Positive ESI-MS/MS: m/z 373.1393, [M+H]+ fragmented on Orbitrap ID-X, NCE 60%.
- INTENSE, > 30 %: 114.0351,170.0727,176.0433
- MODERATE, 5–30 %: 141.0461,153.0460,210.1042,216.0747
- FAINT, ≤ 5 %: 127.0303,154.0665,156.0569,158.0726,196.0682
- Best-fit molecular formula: C15H16F4N6O
- Structure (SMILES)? Cc1nc(N(C)CC2CN(c3cc(C(F)(F)F)ncn3)C2)[nH]c(=O)c1F
